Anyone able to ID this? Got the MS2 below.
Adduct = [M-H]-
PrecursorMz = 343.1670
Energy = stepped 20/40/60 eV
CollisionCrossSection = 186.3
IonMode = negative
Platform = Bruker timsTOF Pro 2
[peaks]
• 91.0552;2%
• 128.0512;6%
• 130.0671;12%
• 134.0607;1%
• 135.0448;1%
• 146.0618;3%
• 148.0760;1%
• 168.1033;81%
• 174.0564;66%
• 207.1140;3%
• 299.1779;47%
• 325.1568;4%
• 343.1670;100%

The [M-H]- assignment implies a neutral mass of 343.1670 + 1.0073 = 344.1743 Da.
The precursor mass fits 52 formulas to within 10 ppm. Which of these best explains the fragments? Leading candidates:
C12H24N8O2S 0.0 ppm, 100%
C19H24N2O4 +1.9 ppm, 100%
C13H25N6O3P +4.9 ppm, 100%
Tied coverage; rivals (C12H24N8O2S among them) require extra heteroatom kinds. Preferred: C19H24N2O4, +1.9 ppm, RDBE 9.
Identify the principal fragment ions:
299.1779 C18H23N2O2-, loss of carbon dioxide (CO2)
174.0564 C10H8NO2-, loss of C9H15NO2
168.1033 C9H14NO2-, loss of C10H9NO2
130.0671 C9H8N-, loss of C10H15NO4
128.0512 C9H6N-, loss of C10H17NO4
Matched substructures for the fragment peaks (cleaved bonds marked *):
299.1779 *C1CC2CCCCC2N1C(=O)CNC(=O)c1ccccc1C
174.0564 *C(=O)CNC(=O)c1ccccc1C
168.1033 *N1C(C(=O)O)CC2CCCCC21
The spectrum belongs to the C19H24N2O4 compound Cc1ccccc1C(=O)NCC(=O)N1C(C(=O)O)CC2CCCCC21.
